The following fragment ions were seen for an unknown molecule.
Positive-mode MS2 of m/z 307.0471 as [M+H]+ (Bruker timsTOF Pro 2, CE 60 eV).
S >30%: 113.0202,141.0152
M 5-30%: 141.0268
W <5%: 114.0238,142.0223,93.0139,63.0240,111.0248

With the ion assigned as [M+H]+, the free molecule has mass 307.0471 - 1.0073 = 306.0398.
Of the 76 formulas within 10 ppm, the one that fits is C13H8F2N4OS (+3.7 ppm, RDBE 11).
Explaining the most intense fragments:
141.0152 C7H3F2O+, loss of C6H6N4S
113.0202 C6H3F2+, loss of C7H6N4OS
Fragment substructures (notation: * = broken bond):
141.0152 *C(=O)c1cccc(F)c1F
113.0202 *c1cccc(F)c1F
Identification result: 2,3-difluoro-N-[5-(thiophen-2-yl)-4H-1,2,4-triazol-3-yl]benzamide (C13H8F2N4OS) with SMILES O=C(Nc1nnc(-c2cccs2)[nH]1)c1cccc(F)c1F.
